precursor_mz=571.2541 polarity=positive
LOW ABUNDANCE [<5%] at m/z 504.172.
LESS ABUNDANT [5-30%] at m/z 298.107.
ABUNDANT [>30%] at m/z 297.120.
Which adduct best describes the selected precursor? [2M+Na]+. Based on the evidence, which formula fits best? C15H18N2O3. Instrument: Bruker timsTOF Pro 2. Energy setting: 40 eV. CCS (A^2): 239.4.
